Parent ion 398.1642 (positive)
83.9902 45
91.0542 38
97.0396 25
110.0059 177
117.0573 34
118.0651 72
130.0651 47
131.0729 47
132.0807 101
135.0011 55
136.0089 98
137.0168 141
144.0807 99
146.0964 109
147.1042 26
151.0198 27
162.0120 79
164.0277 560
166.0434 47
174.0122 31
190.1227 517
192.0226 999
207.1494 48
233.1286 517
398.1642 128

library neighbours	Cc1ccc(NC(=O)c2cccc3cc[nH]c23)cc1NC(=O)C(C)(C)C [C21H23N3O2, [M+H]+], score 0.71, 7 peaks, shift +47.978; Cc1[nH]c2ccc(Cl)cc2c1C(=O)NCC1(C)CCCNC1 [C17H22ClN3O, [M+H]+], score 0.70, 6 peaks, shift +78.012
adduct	[M+H]+
formula	C20H23N5O2S
fragments	233.1286 C13H17N2O2+; 192.0226 C8H6N3OS+; 190.1227 C12H16NO+; 164.0277 C7H6N3S+; 146.0964 C10H12N+; 144.0807 C10H10N+; 137.0168 C6H5N2S+; 132.0807 C9H10N+
smiles	CNc1c(C(=O)NCCc2ccccc2N2CCOCC2)sc2nccnc12
instrument	Orbitrap ID-X, MSn scans merged into one pseudo-MS2
collision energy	stepped or merged NCE 20/30/40/60
